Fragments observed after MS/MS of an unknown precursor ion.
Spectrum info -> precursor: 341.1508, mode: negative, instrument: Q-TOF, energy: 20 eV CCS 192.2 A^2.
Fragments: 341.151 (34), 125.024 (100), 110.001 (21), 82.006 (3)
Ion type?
[M-H]-
Molecular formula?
C19H22N2O4
Substructure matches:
amide, methoxy, tertiary amine, benzene ring, pyrrolidine
Structure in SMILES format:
C(=O)(NC1CN(Cc2ccccc2)CC1C)c1cc(=O)c(OC)co1
